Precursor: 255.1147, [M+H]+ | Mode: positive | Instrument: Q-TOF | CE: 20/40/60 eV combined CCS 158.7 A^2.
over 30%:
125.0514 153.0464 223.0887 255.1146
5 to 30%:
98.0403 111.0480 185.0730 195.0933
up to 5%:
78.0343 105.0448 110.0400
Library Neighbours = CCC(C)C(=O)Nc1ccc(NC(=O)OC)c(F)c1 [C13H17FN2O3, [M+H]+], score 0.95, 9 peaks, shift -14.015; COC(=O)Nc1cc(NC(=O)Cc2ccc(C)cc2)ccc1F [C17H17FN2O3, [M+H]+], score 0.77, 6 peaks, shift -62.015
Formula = C12H15FN2O3
Fragments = 223.0887 C11H12FN2O2+, 195.0933 C10H12FN2O+, 185.0730 C8H10FN2O2+, 153.0464 C7H6FN2O+, 125.0514 C6H6FN2+
Neutral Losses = CH4O (methanol) to 223.0887
Smiles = COC(=O)Nc1ccc(NC(=O)C(C)C)cc1F
Name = methyl N-[2-fluoro-4-(2-methylpropanamido)phenyl]carbamate
